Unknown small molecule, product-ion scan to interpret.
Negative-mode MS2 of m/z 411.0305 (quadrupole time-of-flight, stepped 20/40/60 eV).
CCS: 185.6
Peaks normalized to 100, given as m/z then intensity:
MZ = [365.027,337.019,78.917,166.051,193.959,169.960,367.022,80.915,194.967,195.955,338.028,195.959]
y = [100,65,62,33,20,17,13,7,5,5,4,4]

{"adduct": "[M+HCOO]-", "formula": "C14H15BrN4O3", "smiles": "O=C(NC1(CO)CCOC1)c1cn(-c2ccccc2Br)nn1"}
